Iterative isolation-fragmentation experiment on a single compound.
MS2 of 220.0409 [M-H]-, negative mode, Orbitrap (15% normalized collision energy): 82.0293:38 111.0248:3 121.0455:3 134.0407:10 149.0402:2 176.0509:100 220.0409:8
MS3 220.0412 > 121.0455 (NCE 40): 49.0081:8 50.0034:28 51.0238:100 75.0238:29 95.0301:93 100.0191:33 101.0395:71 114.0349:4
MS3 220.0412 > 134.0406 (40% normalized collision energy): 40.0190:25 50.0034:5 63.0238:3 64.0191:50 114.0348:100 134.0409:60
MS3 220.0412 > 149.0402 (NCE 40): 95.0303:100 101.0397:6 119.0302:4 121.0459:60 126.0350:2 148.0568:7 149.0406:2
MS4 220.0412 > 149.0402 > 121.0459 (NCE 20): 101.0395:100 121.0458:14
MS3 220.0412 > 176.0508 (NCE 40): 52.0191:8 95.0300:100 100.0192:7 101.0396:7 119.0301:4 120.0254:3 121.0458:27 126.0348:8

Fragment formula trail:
C11H7FNO3- -(C3H2O3)-> C8H5FN-
C11H7FNO3- -(CO2)-> C10H7FNO-
Formula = C11H8FNO3
Smiles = Cc1onc(-c2ccc(F)cc2)c1C(=O)O
